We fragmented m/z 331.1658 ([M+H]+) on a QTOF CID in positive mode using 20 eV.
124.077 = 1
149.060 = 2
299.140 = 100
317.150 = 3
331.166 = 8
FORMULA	C18H22N2O4
NEUTRAL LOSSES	CH4O (methanol) to 299.140
SMILES	COC(=O)c1ccc(CNC(=O)CC(C)c2c(C)noc2C)cc1
NAME	methyl 4-{[3-(3,5-dimethyl-1,2-oxazol-4-yl)butanamido]methyl}benzoate
